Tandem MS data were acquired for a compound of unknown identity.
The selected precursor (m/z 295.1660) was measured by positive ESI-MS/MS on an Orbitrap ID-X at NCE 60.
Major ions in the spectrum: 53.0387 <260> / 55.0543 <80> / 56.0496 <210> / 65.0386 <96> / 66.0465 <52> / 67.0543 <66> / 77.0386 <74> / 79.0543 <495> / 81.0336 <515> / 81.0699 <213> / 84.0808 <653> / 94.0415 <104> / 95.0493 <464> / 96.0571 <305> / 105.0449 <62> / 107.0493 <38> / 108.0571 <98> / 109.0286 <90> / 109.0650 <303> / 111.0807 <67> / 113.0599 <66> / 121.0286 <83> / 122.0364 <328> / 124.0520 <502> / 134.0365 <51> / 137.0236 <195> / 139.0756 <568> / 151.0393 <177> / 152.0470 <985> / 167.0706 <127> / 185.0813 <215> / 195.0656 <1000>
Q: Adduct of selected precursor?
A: [M+H]+
Q: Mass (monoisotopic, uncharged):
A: 294.1580
Q: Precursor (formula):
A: C15H23N2O4+
Q: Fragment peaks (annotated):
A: 195.0656 C10H11O4+, 152.0470 C8H8O3+, 84.0808 C5H10N+
Q: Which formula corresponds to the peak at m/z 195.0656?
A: C10H11O4+
Q: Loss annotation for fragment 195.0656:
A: C5H12N2
Q: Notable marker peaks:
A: 84.0808 = tetrahydropyridinium (piperidine type)
Q: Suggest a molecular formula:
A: C15H22N2O4
Q: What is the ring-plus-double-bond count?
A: 6
Q: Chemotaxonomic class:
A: Phenol ethers / Anisoles
Q: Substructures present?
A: amide; methoxy; secondary amine; benzene ring; piperidine
Q: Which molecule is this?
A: troxipide
Q: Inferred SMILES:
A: c1c(C(=O)NC2CCCNC2)cc(OC)c(OC)c1OC
